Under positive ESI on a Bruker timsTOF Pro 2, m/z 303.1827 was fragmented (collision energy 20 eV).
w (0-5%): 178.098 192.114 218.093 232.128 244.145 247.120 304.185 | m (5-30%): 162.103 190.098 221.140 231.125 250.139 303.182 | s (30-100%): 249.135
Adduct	[M+H]+
Neutral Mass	302.1743
Precursor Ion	C16H23N4O2+
Fragments	249.135 C12H17N4O2+, 231.125 C12H15N4O+, 221.140 C11H17N4O+, 218.093 C11H12N3O2+, 190.098 C10H12N3O+, 178.098 C9H12N3O+, 162.103 C9H12N3+
Formula	C16H22N4O2
Rdbe	8
Groups	amide; lactam; aniline nitrogen; pyridine; piperazine
Smiles	C(=O)(c1cccc(N2CCN(C)C(=O)C2)n1)N(C)CC1CC1
